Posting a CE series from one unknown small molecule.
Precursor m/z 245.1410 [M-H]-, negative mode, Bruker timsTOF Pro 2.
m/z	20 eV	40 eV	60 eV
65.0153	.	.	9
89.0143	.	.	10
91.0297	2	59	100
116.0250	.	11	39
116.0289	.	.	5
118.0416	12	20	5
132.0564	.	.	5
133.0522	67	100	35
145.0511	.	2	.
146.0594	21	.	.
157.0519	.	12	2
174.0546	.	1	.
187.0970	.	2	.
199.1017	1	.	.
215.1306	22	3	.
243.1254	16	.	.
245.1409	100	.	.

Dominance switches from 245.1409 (C13H17N4O-) to 91.0297 (C5H3N2-) across the collision energy range.
Annotate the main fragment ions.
215.1306 C12H15N4-; 157.0519 C8H5N4-; 133.0522 C6H5N4-; 118.0416 C6H4N3-; 116.0250 C6H2N3-; 91.0297 C5H3N2-; 89.0143 C5HN2-
Which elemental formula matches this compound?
C13H18N4O
Structure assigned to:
2-amino-6-[(1-cyclobutyl-3-hydroxypropan-2-yl)amino]pyridine-3-carbonitrile
Inferred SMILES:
N#Cc1ccc(NC(CO)CC2CCC2)nc1N
